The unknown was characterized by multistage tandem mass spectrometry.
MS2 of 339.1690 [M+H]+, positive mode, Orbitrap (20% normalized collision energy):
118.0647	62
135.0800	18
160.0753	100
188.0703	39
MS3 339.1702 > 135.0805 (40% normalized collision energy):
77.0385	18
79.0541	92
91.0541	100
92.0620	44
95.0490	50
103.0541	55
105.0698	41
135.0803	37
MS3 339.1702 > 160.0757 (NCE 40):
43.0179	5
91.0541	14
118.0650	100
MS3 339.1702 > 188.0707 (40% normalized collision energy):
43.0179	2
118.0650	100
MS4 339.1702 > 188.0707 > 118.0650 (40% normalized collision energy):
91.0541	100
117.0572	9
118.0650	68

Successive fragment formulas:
C20H23N2O3+ -(C11H12N2O2)-> C9H11O+
C20H23N2O3+ -(C10H13NO2)-> C10H10NO+
C20H23N2O3+ -(C9H13NO)-> C11H10NO2+ -(C3H2O2)-> C8H8N+
1. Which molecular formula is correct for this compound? C20H22N2O3
2. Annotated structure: COc1cc(C)cc(CNC(=O)C2Cc3ccccc3N2C(C)=O)c1
